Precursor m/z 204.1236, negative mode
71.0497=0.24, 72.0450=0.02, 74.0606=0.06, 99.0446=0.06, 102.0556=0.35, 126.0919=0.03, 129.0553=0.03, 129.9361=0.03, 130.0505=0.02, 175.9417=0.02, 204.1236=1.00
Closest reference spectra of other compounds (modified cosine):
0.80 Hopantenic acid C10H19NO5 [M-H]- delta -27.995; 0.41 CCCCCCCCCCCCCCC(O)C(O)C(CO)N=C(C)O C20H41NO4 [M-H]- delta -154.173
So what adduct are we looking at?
[M-H]-
What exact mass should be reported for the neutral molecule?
205.1314
Possible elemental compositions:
C9H19NO4 (-2.6 ppm), C10H20FNS (+4.0 ppm)
Formula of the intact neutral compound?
C9H19NO4
Give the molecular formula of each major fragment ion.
102.0556 C4H8NO2-, 99.0446 C5H7O2-, 71.0497 C4H7O-
What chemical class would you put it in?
Lipids and lipid-like molecules > Fatty Acyls > Fatty amides
What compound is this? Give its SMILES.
CC(C)(CO)C(O)C(=O)NCCCO
Which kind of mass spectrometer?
Orbitrap ID-X
Which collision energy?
NCE 20
